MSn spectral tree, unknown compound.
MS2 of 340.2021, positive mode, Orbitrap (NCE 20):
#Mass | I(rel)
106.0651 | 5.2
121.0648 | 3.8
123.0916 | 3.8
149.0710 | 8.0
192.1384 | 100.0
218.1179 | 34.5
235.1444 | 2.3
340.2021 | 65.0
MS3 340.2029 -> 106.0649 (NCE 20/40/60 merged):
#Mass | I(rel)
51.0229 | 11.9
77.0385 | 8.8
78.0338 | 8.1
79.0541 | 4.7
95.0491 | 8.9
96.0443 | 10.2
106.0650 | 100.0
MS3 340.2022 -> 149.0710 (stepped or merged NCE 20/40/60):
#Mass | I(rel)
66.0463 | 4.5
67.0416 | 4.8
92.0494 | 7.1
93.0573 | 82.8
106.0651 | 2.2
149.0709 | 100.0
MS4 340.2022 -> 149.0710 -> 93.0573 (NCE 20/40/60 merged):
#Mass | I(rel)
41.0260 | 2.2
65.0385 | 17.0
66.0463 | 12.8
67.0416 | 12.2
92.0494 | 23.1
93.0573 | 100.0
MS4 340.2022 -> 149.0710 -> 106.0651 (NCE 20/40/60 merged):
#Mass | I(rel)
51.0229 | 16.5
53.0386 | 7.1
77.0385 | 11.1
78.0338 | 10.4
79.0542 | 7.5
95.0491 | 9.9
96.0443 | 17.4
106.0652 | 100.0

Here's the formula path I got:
C20H26N3O2+ -(C13H18N2O2)-> C7H8N+
C20H26N3O2+ -(C12H17NO)-> C8H9N2O+ -(C2H2NO)-> C6H7N+
C20H26N3O2+ -(C12H17NO)-> C8H9N2O+ -(CHNO)-> C7H8N+
Which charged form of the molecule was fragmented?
[M+H]+
Molecular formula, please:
C20H25N3O2
Q: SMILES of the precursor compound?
COc1ccccc1CC1CCCN1C(=O)NCCc1cccnc1
